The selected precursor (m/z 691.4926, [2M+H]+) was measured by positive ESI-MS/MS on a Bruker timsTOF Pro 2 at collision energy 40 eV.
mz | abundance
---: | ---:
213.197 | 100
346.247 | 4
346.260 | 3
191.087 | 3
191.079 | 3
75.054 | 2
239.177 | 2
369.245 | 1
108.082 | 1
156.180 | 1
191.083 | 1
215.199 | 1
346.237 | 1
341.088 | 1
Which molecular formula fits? C20H31N3O2
For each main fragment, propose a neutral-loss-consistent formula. 346.247 C20H32N3O2+; 213.197 C12H25N2O+
SMILES: CC(C)CC1(CNC(=O)CNC(=O)NCc2ccccc2)CCCC1
Name: 2-[(benzylcarbamoyl)amino]-N-{[1-(2-methylpropyl)cyclopentyl]methyl}acetamide
